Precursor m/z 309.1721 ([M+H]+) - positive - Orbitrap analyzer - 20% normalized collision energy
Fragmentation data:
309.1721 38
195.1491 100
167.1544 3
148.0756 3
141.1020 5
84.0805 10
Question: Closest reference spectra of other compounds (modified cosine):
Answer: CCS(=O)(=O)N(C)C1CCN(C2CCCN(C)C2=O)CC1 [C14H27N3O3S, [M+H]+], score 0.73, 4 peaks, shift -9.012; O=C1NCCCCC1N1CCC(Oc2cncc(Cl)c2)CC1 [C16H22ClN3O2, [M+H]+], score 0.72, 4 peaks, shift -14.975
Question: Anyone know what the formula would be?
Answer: C15H21FN4O2
Question: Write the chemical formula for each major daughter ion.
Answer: 195.1491 C11H19N2O+; 167.1544 C10H19N2+; 141.1020 C7H13N2O+; 84.0805 C5H10N+
Question: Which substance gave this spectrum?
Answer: 3-{4-[(5-fluoropyrimidin-2-yl)oxy]piperidin-1-yl}azepan-2-one
Question: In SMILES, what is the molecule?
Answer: O=C1NCCCCC1N1CCC(Oc2ncc(F)cn2)CC1
